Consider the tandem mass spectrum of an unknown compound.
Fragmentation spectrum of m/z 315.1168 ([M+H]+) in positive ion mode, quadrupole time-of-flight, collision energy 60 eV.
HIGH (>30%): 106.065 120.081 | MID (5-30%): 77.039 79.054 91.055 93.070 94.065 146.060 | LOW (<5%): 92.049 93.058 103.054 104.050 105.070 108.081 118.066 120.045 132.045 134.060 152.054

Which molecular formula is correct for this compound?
C17H18N2O2S
Please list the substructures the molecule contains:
amide, thioether, benzene ring
Annotated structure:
Cc1ccc(NC(=O)CSCC(=O)Nc2ccccc2)cc1
